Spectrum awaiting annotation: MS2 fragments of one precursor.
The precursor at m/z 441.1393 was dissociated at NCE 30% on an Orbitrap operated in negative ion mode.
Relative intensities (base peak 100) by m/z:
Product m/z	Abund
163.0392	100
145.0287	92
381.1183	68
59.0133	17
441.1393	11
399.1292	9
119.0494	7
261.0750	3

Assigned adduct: [M-H]-. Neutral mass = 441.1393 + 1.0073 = 442.1466 Da.
With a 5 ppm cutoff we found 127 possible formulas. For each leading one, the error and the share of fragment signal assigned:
C16H24FN8O2PS +0.3 ppm, 100%
C17H18N10O5 +0.9 ppm, 100%
C15H20F2N10O2S +1.4 ppm, 100%
C20H26O11 -2.1 ppm, 100%
Tied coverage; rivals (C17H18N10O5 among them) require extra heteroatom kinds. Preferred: C20H26O11, -2.1 ppm, RDBE 8.
Product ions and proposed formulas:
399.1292 C18H23O10-, loss of ketene (C2H2O)
381.1183 C18H21O9-, loss of acetic acid (C2H4O2)
261.0750 C14H13O5-, loss of a hexose (C6H12O6)
163.0392 C9H7O3-, loss of C11H18O8; coumarate
145.0287 C9H5O2-, loss of C11H20O9
119.0494 C8H7O-, loss of C12H18O10
59.0133 C2H3O2-, loss of C18H22O9; acetate or sugar cross-ring ion
What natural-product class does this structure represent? Shikimates and Phenylpropanoids > Phenylpropanoids (C6-C3) > Cinnamic acids and derivatives
Genus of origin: Lilium
Answer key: Regaloside B (C20H26O11); SMILES CC(=O)OCC(COC(=O)C=Cc1ccc(O)cc1)OC1OC(CO)C(O)C(O)C1O
